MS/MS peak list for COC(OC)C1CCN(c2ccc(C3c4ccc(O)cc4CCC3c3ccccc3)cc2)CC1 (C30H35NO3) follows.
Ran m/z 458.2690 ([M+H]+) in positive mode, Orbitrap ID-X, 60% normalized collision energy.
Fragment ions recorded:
67.054=0.039
91.054=1.000
107.049=0.127
129.069=0.069
145.064=0.247
172.111=0.083
195.080=0.043
223.112=0.210
326.154=0.069
366.184=0.051
394.216=0.327
426.243=0.092
